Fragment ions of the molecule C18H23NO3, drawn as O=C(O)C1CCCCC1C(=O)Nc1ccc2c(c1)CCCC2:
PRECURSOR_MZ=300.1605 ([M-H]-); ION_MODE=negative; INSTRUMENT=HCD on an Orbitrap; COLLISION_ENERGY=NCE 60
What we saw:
high, 30-100%: [146.0968 [C10H12N-]; 256.1699 [C17H22NO-]]
mid, 5-30%: [109.0653 [C7H9O-]; 254.1543 [C17H20NO-]; 153.0550 [C8H9O3-]]
low, 0-5%: [144.0812 [C10H10N-]; 118.0656 [C8H8N-]; 41.9980 [CNO-]]
